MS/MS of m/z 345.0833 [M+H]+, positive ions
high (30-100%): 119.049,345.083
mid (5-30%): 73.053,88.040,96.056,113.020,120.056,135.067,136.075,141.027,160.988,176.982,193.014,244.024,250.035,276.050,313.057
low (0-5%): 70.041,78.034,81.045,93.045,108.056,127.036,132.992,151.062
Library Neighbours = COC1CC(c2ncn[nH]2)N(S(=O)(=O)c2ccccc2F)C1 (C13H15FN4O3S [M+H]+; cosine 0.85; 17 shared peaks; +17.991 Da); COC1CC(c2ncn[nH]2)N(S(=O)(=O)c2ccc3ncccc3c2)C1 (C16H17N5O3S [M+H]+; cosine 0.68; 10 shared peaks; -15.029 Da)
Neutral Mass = 344.0755
Candidate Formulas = C13H14F2N4O3S (+1.6 ppm), C11H14ClFN8S (+7.4 ppm), C12H19Cl2F5O (+7.9 ppm), C12H16N4O6S (-8.8 ppm), C9H16ClF2N6O2P (+9.1 ppm); 113 CHNOPSFCl formulas within 10 ppm
Formula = C13H14F2N4O3S
Smiles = COC1CC(c2ncn[nH]2)N(S(=O)(=O)c2cccc(F)c2F)C1
Instrument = Bruker timsTOF Pro 2
Collision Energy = stepped 20/40/60 eV
Ccs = 169.4
